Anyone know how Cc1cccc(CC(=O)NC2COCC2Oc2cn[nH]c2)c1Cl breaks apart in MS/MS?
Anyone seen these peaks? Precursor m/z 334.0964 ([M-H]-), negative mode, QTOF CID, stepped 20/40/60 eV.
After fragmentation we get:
strong (>30%): 334.097 [C16H17ClN3O3-] 194.057 [C8H8N3O3-] 168.078 [C7H10N3O2-] 82.018
medium (5-30%): 165.012 [C9H6ClO-] 151.051 [C7H7N2O2-] 139.051 [C6H7N2O2-] 139.032 [C8H8Cl-] 109.041 [C5H5N2O-]
weak (<5%): 164.046 [C7H6N3O2-] 138.066 [C6H8N3O-] 138.056 [C7H8NO2-]
CCS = 174.8
